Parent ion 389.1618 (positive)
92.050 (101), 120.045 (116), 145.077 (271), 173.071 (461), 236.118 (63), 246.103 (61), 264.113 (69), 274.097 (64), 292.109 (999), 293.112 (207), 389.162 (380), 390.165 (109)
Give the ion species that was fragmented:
[M+H]+
Formula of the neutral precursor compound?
C22H20N4O3
Determine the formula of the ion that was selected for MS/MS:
C22H21N4O3+
Interpreted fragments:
292.109 C17H14N3O2+, 173.071 C10H9N2O+, 145.077 C9H9N2+, 120.045 C7H6NO+, 92.050 C6H6N+
Unsaturation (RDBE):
15
Molecular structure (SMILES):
Cc1ccc2nc(CNc3ccccc3C(=O)NCc3ccco3)cc(=O)n2c1
MS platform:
Bruker timsTOF Pro 2
Energy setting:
stepped 20/40/60 eV
CCS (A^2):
194.1
